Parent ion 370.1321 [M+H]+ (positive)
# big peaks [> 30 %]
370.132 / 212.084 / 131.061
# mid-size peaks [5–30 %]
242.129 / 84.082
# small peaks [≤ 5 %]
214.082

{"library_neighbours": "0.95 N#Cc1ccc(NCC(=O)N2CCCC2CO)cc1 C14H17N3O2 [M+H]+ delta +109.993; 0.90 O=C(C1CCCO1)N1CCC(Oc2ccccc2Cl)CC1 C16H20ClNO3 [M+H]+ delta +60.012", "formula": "C20H20ClN3O2", "fragments": "242.129 C14H16N3O+; 212.084 C11H15ClNO+; 84.082 C5H10N+", "diagnostic_ions": "84.082 = tetrahydropyridinium (piperidine type)", "smiles": "c1(OC2CCN(C(=O)CNc3cccc(C#N)c3)CC2)ccccc1Cl", "instrument": "Bruker timsTOF Pro 2", "collision_energy": "20 eV", "ccs": "190.4"}
